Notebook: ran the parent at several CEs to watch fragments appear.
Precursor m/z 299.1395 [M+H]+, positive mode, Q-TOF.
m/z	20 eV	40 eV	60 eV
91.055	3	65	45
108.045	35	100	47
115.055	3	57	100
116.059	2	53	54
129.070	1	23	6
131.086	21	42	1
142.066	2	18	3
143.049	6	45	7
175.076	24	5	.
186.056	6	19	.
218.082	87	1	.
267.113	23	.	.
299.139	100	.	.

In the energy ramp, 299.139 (C17H19N2O3+) starts as the base peak and 115.055 (C9H7+) ends as it.
Fragments: 267.113 C16H15N2O2+, 218.082 C12H12NO3+, 186.056 C11H8NO2+, 175.076 C11H11O2+, 143.049 C10H7O+, 142.066 C10H8N+, 131.086 C10H11+, 129.070 C10H9+
Formula: C17H18N2O3
Smiles: COC(=O)c1cccc2c1CCN(C(=O)c1c[nH]cc1C)C2
Name: methyl 2-(4-methyl-1H-pyrrole-3-carbonyl)-1,2,3,4-tetrahydroisoquinoline-5-carboxylate
